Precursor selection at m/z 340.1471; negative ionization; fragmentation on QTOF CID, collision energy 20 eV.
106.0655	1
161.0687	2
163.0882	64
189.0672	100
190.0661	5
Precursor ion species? [M-H]-. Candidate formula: C19H20FN3O2. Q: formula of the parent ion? C19H19FN3O2-. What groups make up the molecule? amide, urea, benzene ring, aryl fluoride. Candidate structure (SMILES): O=C(CNC(=O)NC1CC1c1cccc(F)c1)NCc1ccccc1. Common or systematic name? N-benzyl-2-({[2-(3-fluorophenyl)cyclopropyl]carbamoyl}amino)acetamide.
